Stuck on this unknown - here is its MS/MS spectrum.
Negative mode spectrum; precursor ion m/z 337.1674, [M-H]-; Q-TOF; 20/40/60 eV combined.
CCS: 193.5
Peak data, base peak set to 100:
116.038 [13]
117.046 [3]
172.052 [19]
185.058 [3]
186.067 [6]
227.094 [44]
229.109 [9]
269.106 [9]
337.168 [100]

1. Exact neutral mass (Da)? 338.1743
2. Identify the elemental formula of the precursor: C19H21N4O2-
3. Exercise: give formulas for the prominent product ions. 269.106 C14H13N4O2-, 229.109 C12H13N4O-, 227.094 C12H11N4O-, 186.067 C10H8N3O-, 172.052 C9H6N3O-, 116.038 C7H4N2-
4. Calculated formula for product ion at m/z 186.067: C10H8N3O-
5. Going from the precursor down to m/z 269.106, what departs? C5H8
6. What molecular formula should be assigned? C19H22N4O2
7. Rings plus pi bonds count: 11
8. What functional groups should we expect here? amide; benzene ring; piperazine; imidazole
9. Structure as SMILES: C1CN(C(=O)CC2C=CCC2)CCN1C(=O)c1ccc2[nH]cnc2c1
